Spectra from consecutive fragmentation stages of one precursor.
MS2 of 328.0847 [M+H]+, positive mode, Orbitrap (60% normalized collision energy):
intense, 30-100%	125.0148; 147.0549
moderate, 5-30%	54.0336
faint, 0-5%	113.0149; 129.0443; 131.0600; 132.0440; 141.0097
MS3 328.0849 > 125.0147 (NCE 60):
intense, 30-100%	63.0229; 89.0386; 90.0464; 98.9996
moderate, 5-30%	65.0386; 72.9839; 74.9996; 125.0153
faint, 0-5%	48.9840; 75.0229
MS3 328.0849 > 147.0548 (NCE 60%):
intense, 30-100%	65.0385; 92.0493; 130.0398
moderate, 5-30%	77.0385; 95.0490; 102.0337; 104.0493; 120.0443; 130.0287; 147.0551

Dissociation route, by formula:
C17H15ClN3O2+ -(C10H9N3O2)-> C7H6Cl+
C17H15ClN3O2+ -(C9H8ClNO)-> C8H7N2O+
Determine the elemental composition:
C17H14ClN3O2
Structure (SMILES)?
O=C(Cn1cnc2ccccc2c1=O)NCc1ccc(Cl)cc1
Can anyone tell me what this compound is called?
N-(4-chlorobenzyl)-2-(4-oxo-3(4H)-quinazolinyl)acetamide
